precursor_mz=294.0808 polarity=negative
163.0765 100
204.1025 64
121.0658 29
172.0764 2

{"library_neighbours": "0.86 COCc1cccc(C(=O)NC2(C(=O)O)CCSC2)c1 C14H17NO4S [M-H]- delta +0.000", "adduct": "[M-H]-", "candidate_formulas": "C14H17NO4S (+0.8 ppm), C16H19Cl2N (-4.7 ppm), C11H16ClF2N3O2 (-6.2 ppm), C12H14FN5OS (-7.6 ppm), C7H17F3N3O4P (-9.5 ppm); 38 CHNOPSFCl formulas within 10 ppm", "formula": "C14H17NO4S", "fragments": "204.1025 C12H14NO2-, 121.0658 C8H9O-", "name": "3-[4-(methoxymethyl)benzamido]thiolane-3-carboxylic acid", "smiles": "c1cc(C(=O)NC2(C(=O)O)CCSC2)ccc1COC", "instrument": "Bruker timsTOF Pro 2", "collision_energy": "40 eV", "ccs": "185.7"}
